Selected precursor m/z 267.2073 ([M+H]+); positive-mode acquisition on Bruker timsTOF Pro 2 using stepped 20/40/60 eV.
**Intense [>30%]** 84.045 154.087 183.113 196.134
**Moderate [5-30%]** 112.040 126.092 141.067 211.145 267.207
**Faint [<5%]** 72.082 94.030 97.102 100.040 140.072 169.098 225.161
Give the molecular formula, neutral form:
C15H26N2O2
What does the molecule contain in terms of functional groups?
amide, lactam
Structure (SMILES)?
CC(C)N1CC(C(=O)N2CC(C)(C)C2(C)C)CC1=O
